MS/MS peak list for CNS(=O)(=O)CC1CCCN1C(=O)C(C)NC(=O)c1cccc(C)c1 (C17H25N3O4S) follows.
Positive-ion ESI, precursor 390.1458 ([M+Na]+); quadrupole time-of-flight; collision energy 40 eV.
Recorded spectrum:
**Abundant [over 30%]** 390.147 [C17H25N3NaO4S+] / 112.076 [C6H10NO+] / 273.159 [C16H21N2O2+]
**Less abundant [5 to 30%]** 119.050 [C8H7O+] / 84.080 [C5H10N+] / 212.068 [C11H11NNaO2+]
**Low abundance [up to 5%]** 185.079 / 130.089 / 201.068 / 162.091 [C10H12NO+] / 98.070 / 212.082 / 119.053 / 212.063
CCS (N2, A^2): 190.3
